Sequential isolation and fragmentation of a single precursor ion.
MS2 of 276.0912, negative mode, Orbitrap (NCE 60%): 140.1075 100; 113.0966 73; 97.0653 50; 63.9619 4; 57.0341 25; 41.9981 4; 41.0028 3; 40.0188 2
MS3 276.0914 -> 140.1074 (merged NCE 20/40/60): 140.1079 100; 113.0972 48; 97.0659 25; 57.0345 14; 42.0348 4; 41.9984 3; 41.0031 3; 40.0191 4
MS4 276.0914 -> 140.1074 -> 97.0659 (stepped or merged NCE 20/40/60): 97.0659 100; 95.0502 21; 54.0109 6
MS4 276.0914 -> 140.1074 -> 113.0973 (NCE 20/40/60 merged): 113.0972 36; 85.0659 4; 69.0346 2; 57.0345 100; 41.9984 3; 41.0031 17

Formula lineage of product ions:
C11H18NO5S- -(C3H4O4S)-> C8H14NO- -(C2H5N)-> C6H9O-
C11H18NO5S- -(C3H4O4S)-> C8H14NO- -(CHN)-> C7H13O-
{"adduct": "[M-H]-", "formula": "C11H19NO5S", "smiles": "CCCCCC(=O)N1CCS(=O)(=O)CC1C(=O)O"}
